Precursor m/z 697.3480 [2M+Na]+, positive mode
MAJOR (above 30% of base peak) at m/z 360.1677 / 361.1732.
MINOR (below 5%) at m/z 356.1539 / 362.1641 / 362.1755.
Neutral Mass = 337.1790
Formula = C20H23N3O2
Fragments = 360.1677 C20H23N3NaO2+
Instrument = Bruker timsTOF Pro 2
Collision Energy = 40 eV
Ccs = 243.8
